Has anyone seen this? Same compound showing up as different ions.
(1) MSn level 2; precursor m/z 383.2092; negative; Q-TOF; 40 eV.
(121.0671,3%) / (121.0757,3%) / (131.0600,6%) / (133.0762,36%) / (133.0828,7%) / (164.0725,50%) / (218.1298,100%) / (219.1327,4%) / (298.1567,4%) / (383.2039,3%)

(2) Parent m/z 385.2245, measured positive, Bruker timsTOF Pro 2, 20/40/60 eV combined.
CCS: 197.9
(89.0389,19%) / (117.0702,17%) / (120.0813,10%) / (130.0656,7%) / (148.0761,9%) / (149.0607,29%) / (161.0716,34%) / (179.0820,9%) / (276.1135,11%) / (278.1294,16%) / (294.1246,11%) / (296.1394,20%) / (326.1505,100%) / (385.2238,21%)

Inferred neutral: 384.2165 from 383.2092 as [M-H]-, 384.2172 from 385.2245 as [M+H]+
Formula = C21H28N4O3
Fragments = from the [M-H]- precursor, 298.1567 C17H20N3O2-; 218.1298 C12H16N3O-; 164.0725 C9H10NO2-; 133.0762 C8H9N2-; 131.0600 C8H7N2-
Smiles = COCc1ccc(C(=O)NCC2CCn3ncc(C(=O)NC(C)C)c3C2)cc1
